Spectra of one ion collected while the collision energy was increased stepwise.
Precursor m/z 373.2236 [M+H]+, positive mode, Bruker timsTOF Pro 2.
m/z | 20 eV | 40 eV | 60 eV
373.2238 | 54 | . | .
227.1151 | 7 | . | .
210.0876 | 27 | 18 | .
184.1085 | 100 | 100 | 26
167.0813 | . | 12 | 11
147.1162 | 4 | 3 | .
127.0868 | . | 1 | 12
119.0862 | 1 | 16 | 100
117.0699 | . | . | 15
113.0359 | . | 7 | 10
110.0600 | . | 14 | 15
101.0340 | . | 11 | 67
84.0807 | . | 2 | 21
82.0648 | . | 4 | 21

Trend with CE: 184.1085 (C8H14N3O2+) dominant early, 119.0862 (C9H11+) dominant late.
Question: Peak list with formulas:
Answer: 210.0876 C9H12N3O3+, 184.1085 C8H14N3O2+, 167.0813 C8H11N2O2+, 127.0868 C6H11N2O+, 119.0862 C9H11+, 117.0699 C9H9+, 113.0359 C4H5N2O2+, 110.0600 C6H8NO+
Question: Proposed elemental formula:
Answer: C20H28N4O3
Question: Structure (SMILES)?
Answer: Cc1cc(C)cc(CC(C)NC(=O)N2CCC(CN3C(=O)CNC3=O)C2)c1
Question: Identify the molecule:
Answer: N-[1-(3,5-dimethylphenyl)propan-2-yl]-3-[(2,5-dioxoimidazolidin-1-yl)methyl]pyrrolidine-1-carboxamide
